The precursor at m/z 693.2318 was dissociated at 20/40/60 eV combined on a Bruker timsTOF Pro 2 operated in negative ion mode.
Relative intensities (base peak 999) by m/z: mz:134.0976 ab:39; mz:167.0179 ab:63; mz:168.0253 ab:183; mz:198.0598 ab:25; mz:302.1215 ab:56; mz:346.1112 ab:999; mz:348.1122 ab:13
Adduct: [2M-H]-
Formula: C18H21NO4S
Smiles: Cc1cc(C)cc(N(C)S(=O)(=O)c2ccc(CCC(=O)O)cc2)c1
